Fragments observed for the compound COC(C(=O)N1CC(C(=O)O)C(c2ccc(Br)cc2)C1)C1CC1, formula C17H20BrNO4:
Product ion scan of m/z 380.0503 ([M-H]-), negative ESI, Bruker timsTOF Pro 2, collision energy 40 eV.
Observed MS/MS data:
(78.919 100) <Br->,
(128.071 15) <C6H10NO2->,
(194.981 10) <C9H8Br->
CCS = 197.0
